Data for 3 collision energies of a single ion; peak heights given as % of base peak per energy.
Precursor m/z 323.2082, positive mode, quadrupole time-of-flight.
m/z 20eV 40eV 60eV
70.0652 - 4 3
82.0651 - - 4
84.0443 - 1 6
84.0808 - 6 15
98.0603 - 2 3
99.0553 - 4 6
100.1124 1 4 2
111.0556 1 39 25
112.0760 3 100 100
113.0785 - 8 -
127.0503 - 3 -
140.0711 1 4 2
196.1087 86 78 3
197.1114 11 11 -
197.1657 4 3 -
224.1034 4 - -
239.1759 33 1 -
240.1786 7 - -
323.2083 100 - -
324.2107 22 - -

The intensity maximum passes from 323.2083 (C16H27N4O3+) at low energy to 112.0760 (C6H10NO+) at high energy.
Ion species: [M+H]+
Fragment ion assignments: 239.1759 C13H23N2O2+; 196.1087 C9H14N3O2+; 112.0760 C6H10NO+; 111.0556 C5H7N2O+; 84.0808 C5H10N+
Proposed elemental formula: C16H26N4O3
Inferred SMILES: Cc1nnc(C2CN(CC(=O)N3CCC(C)CC3)CC(C)O2)o1
